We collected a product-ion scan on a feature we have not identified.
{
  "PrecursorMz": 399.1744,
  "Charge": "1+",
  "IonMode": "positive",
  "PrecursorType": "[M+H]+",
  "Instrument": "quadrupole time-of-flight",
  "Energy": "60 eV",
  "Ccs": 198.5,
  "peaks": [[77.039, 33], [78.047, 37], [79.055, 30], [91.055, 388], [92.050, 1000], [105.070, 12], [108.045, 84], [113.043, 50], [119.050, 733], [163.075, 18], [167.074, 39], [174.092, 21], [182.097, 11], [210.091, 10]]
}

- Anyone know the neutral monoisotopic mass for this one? 398.1664
- Elemental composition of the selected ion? C22H27N2O3S+
- Key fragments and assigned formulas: 119.050 C8H7O+, 92.050 C6H6N+, 91.055 C7H7+
- Annotation, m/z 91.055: C7H7+
- Determine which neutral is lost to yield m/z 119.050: C14H20N2O2S
- What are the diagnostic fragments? 77.039 = phenyl
- Give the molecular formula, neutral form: C22H26N2O3S
- Hydrogen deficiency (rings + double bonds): 11
- Detected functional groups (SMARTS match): amide, benzene ring, morpholine
- State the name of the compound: 4-(4-methylbenzoyl)-9-(phenylimino)-1-oxa-9lambda6-thia-4-azaspiro[5.5]undecan-9-one
- Predicted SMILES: Cc1ccc(C(=O)N2CCOC3(CCS(=O)(=Nc4ccccc4)CC3)C2)cc1
